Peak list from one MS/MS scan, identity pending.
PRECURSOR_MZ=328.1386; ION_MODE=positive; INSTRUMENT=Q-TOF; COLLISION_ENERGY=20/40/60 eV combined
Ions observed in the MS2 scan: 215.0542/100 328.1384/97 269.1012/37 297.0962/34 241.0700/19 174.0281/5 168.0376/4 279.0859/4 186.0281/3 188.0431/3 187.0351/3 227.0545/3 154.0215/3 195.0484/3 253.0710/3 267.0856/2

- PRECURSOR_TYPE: [M+H]+
- Exact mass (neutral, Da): 327.1307
- Molecular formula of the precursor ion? C14H17F3N5O+
- Major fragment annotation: 297.0962 C13H12F3N4O+; 269.1012 C12H12F3N4+; 215.0542 C8H6F3N4+
- Give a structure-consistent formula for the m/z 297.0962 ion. C13H12F3N4O+
- Which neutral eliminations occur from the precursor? CH5N (methylamine) to 297.0962
- Based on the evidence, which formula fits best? C14H16F3N5O
- Unsaturation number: 8
- Structural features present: amide, aniline nitrogen, piperidine, pyrazole, trifluoromethyl
- Output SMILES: CNC(=O)C1CCN(c2nccn3nc(C(F)(F)F)cc23)CC1
